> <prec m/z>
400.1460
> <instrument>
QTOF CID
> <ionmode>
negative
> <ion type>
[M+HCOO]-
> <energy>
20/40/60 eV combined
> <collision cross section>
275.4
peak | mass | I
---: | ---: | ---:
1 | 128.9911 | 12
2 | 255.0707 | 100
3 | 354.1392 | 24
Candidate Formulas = C13H24F2N3O4P (+1.5 ppm), C18H27ClNO2P (+2.8 ppm), C17H23ClFN3O2 (+4.3 ppm), C13H21F4N5S (+6.8 ppm); 60 CHNOPSFCl formulas within 10 ppm
Formula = C17H23ClFN3O2
Fragments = 354.1392 C17H22ClFN3O2-, 255.0707 C12H13ClFN2O-, 128.9911 C6H3ClF-
Neutral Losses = CH2O2 (formic acid from the adduct) to 354.1392
Groups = amide, urea, benzene ring, piperidine, aryl fluoride, aryl chloride
Smiles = CC(C)(C)NC(=O)N1CCC(NC(=O)c2ccc(F)c(Cl)c2)CC1
Name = N-tert-butyl-4-(3-chloro-4-fluorobenzamido)piperidine-1-carboxamide
